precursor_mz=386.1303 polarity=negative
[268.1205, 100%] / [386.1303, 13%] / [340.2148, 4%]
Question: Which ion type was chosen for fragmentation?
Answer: [M-H]-
Question: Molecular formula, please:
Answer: C18H21N5O3S
Question: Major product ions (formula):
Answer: 268.1205 C14H14N5O-
Question: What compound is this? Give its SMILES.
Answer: Cc1nn(C2CCS(=O)(=O)C2)c(C)c1NC(=O)c1ccc2c(c1)ncn2C
Question: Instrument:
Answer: Orbitrap ID-X
Question: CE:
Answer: NCE 20
